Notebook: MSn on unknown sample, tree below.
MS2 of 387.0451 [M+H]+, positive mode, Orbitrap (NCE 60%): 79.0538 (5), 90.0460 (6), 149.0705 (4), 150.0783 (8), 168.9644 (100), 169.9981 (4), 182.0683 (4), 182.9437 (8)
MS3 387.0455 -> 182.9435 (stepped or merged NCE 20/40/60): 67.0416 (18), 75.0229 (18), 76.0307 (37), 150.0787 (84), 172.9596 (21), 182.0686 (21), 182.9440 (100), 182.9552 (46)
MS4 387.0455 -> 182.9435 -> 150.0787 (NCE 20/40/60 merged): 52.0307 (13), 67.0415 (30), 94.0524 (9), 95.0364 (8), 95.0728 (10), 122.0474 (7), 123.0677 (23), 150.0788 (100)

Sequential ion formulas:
C17H16BrN4O2+ -(C10H12N4O)-> C7H4BrO+
1. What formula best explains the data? C17H15BrN4O2
2. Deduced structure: O=C(Cn1c2c(c(=O)n3ncnc13)CCCC2)c1ccc(Br)cc1
